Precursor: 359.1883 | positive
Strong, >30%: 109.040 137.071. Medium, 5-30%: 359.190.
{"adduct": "[M+H]+", "formula": "C19H23FN4O2", "precursor_ion": "C19H24FN4O2+", "smiles": "CCn1ncc(C(=O)N2CCCN(C(=O)c3ccc(F)cc3)CC2)c1C", "instrument": "Bruker timsTOF Pro 2", "collision_energy": "20/40/60 eV combined", "ccs": "180.3"}
